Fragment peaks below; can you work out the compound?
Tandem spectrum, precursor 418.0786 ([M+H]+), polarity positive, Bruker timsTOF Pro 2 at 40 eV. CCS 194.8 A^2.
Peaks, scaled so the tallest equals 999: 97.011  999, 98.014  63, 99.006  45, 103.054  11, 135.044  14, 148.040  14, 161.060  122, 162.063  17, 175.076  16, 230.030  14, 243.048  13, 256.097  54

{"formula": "C20H19NO5S2", "smiles": "Cc1ccc2c(=O)cc(C(=O)N(Cc3cccs3)C3CCS(=O)(=O)C3)oc2c1", "name": "N-(1,1-dioxo-1lambda6-thiolan-3-yl)-7-methyl-4-oxo-N-[(thiophen-2-yl)methyl]-4H-chromene-2-carboxamide"}
